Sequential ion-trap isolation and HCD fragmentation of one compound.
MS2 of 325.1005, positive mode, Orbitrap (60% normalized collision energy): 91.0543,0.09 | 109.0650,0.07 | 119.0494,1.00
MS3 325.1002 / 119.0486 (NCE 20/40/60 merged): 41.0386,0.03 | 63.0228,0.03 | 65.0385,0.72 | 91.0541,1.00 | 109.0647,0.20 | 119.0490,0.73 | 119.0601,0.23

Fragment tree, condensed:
C18H17N2O2S+, minus C10H10N2OS gives C8H7O+
ADDUCT	[M+H]+
FORMULA	C18H16N2O2S
SMILES	Cc1ccc(C(=O)Nc2nc(COc3ccccc3)cs2)cc1
